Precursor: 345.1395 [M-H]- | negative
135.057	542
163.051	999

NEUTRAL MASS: 346.1463
CANDIDATE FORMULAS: C17H22N4O2S (+1.2 ppm), C9H18F4N8O2 (-6.1 ppm), C16H27Cl2F3 (+7.5 ppm); 69 CHNOPSFCl formulas within 10 ppm
FORMULA: C17H22N4O2S
SMILES: c1(C)nc(C)c(CC(=O)N2CCN(Cc3cccs3)CC2)c(=O)[nH]1
INSTRUMENT: Bruker timsTOF Pro 2
COLLISION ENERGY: 40 eV
CCS: 184.2
